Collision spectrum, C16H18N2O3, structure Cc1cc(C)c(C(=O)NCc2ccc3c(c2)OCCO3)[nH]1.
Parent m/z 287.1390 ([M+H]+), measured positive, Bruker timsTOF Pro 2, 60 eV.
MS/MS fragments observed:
Abundant [> 30 %]: 77.040 [C6H5+],105.035 [C7H5O+],123.045 [C7H7O2+],149.060 [C9H9O2+]
Less abundant [5–30 %]: 91.055 [C7H7+],93.071 [C7H9+],94.066 [C6H8N+],103.055 [C8H7+],121.066 [C8H9O+],122.061 [C7H8NO+],131.050 [C9H7O+]
